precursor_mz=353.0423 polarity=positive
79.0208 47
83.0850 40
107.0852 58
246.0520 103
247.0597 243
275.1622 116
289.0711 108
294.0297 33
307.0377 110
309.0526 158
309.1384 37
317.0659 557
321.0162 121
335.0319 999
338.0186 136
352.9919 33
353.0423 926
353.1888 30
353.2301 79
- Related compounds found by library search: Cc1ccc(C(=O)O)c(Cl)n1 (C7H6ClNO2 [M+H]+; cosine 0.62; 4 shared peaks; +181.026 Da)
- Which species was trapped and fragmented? [M+H]+
- what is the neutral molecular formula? C16H13ClO7
- Origin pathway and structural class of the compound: Shikimates and Phenylpropanoids; Coumarins; Isocoumarins
- Candidate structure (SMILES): COC1=C(Cl)C(C)(O)c2c(oc(=O)c3c(O)cc(OC)cc23)C1=O
- Library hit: (1R)-2-chloro-1,7-dihydroxy-3,9-dimethoxy-1-methylbenzo[c]chromene-4,6-dione
- Detected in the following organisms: Rhizopycnis vagum
- Which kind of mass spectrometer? Orbitrap ID-X
- Energy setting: NCE 20%
